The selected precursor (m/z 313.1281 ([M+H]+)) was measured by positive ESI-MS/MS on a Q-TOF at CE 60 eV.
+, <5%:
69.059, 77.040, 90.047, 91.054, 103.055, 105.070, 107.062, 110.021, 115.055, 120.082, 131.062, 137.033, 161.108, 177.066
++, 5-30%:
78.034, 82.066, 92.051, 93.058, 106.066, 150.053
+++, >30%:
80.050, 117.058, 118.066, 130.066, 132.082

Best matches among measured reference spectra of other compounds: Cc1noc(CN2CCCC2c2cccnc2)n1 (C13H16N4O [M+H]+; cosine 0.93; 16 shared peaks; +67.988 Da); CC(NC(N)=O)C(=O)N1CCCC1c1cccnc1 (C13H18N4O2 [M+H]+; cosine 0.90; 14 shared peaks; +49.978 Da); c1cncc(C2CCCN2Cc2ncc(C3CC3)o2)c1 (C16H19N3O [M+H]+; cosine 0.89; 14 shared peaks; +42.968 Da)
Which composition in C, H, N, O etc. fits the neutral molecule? C14H15F3N4O
Suggested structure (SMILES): FC(F)(F)Cc1noc(CN2CCCC2c2cccnc2)n1
